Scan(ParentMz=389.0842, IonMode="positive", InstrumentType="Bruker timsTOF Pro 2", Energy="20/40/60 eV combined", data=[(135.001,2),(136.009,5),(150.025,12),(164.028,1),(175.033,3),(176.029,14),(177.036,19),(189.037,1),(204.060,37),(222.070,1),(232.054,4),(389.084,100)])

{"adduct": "[M+H]+", "formula": "C18H17ClN4O2S", "smiles": "c1(OC)cc(NC(=O)C2CCCN2c2ncnc3sccc23)ccc1Cl"}
